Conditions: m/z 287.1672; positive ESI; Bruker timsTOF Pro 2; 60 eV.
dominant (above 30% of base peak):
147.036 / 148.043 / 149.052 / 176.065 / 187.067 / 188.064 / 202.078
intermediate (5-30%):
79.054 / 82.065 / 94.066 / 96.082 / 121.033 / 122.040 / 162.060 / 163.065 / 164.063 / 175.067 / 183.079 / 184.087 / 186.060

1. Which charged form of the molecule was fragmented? [M+H]+
2. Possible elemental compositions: C15H26O3S (-1.2 ppm), C16H19FN4 (+1.9 ppm), C8H23FN6O2S (+4.2 ppm), C11H25F2N2O2P (-7.9 ppm), C13H23FN4S (-9.9 ppm); 14 CHNOPSFCl formulas within 10 ppm
3. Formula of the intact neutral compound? C16H19FN4
4. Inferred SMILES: n1cnc(N2C3CCC2CN(C)CC3)c2c(F)cccc12
